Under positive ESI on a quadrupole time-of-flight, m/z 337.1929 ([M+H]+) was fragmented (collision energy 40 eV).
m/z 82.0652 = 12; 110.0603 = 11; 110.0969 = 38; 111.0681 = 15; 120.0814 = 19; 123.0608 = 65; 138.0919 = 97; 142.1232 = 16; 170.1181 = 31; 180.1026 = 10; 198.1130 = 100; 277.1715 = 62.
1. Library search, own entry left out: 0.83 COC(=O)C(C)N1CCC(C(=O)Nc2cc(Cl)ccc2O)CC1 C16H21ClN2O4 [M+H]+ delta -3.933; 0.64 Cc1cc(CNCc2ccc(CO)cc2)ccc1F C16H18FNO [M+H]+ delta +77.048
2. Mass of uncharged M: 336.1849
3. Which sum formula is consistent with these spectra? C18H25FN2O3
4. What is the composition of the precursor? C18H26FN2O3+
5. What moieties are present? ester, amide, methoxy, tertiary amine, benzene ring, piperidine, aryl fluoride
6. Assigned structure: COC(=O)C(C)N1CCC(C(=O)NCc2ccc(C)c(F)c2)CC1
